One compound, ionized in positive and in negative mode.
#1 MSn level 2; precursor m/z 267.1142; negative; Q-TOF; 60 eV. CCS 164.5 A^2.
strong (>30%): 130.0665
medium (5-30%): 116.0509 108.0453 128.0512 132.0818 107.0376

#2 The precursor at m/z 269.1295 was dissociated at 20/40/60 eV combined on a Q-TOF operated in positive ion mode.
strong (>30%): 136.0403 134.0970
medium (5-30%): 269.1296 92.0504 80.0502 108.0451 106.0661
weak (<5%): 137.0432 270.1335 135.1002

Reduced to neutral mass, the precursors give 268.1215 from 267.1142 as [M-H]-; 268.1222 from 269.1295 as [M+H]+.
Question: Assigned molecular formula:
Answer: C16H16N2O2
Question: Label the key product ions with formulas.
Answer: from the [M-H]- precursor, 132.0818 C9H10N-, 130.0665 C9H8N-, 128.0512 C9H6N-, 116.0509 C8H6N-, 108.0453 C6H6NO-
Question: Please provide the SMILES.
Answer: Cc1cc(=O)c(C(=O)N2CC(C)c3ccccc32)c[nH]1
